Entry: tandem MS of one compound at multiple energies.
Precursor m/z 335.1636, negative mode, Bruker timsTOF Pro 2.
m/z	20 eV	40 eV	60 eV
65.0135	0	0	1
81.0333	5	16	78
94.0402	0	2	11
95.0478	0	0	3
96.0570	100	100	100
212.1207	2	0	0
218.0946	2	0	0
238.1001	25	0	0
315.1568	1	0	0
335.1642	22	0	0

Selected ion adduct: [M-H]-
Annotated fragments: 238.1001 C11H13FN3O2-, 96.0570 C4H6N3-, 94.0402 C4H4N3-, 81.0333 C5H5O-
Give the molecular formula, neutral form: C15H21FN6O2
Suggested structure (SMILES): Cc1cc(CN2CC(F)CC2CNC(=O)Nc2ccnn2C)on1
